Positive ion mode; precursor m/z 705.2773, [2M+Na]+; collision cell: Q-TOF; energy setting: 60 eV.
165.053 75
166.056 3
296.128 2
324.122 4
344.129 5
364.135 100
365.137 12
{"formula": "C17H21F2NO4", "fragments": "165.053 C7H10NaO3+", "smiles": "CC(C)(CC(=O)O)CC(=O)N1CCCc2cc(OC(F)F)ccc21"}
